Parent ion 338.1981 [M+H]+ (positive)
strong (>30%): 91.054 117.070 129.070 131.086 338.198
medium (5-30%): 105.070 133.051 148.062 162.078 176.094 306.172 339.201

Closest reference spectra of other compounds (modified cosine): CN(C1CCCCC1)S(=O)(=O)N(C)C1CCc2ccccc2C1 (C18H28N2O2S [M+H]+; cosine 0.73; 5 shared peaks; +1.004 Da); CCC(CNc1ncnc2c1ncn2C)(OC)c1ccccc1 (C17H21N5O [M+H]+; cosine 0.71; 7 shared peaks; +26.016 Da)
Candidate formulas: C19H23N5O (+1.7 ppm), C19H31NS2 (+3.1 ppm), C14H23F4N5 (+5.5 ppm), C13H28ClN5O3 (+8.2 ppm), C19H28FNOS (+9.7 ppm); 23 CHNOPSFCl formulas within 10 ppm
What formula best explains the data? C19H23N5O
Which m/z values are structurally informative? 91.054 = benzyl/tropylium
Deduced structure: COCc1cc(N2CCCC(c3ccccc3)CC2)n2ncnc2n1
Which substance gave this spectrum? 1-[5-(methoxymethyl)-[1,2,4]triazolo[1,5-a]pyrimidin-7-yl]-4-phenylazepane
Which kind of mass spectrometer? Bruker timsTOF Pro 2
Which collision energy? 40 eV
CCS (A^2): 181.6
